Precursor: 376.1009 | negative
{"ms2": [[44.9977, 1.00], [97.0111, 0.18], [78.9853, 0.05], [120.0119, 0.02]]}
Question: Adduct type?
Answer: [M+HCOO]-
Question: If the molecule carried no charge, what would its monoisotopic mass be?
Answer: 331.1024
Question: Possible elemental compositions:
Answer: C11H15F2N7OS (0.0 ppm), C13H13N7O4 (-0.6 ppm), C13H21N3O3S2 (+0.8 ppm), C13H19ClFN5S (-2.0 ppm); 33 CHNOPSFCl formulas within 5 ppm
Question: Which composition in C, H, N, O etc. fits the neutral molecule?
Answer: C13H21N3O3S2
Question: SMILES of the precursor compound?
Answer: S(C)(=O)(=O)N1CCN(CCNC(=O)c2cc(C)cs2)CC1
Question: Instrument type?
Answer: Orbitrap ID-X
Question: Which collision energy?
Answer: NCE 60%
